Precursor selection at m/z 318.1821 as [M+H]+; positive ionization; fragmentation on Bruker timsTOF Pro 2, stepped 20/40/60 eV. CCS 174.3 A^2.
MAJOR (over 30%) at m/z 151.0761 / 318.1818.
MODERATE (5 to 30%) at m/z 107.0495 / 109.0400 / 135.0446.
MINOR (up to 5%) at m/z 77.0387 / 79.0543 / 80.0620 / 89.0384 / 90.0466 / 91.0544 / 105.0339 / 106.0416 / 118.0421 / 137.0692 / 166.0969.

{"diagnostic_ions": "107.0495 = hydroxybenzyl, 91.0544 = benzyl/tropylium, 77.0387 = phenyl", "formula": "C17H23N3O3", "groups": "amide, methoxy, benzene ring, pyrazole", "smiles": "CCn1nc(C)cc1C(=O)N(C)Cc1ccc(OC)c(OC)c1"}
